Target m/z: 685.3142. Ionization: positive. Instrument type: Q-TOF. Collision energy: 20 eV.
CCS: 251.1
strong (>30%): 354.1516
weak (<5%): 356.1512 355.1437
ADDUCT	[2M+Na]+
NEUTRAL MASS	331.1620
FORMULA	C14H20F3N5O
PRECURSOR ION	C28H40F6N10NaO2+
